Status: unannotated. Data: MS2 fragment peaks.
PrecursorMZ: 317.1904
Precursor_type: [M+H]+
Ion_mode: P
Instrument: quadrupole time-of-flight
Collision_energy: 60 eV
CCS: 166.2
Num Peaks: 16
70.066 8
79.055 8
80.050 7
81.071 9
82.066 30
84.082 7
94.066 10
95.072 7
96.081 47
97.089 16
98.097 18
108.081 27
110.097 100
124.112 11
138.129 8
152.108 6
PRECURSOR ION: C15H29N2O3S+
DIAGNOSTIC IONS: 70.066 = pyrrolinium (proline/pyrrolidine immonium)
FORMULA: C15H28N2O3S
GROUPS: amide, sulfone, tertiary amine, pyrrolidine
SMILES: CC(C)(C(=O)N1CCCC(N2CCCC2)CC1)S(C)(=O)=O
NAME: 2-methanesulfonyl-2-methyl-1-[4-(pyrrolidin-1-yl)azepan-1-yl]propan-1-one
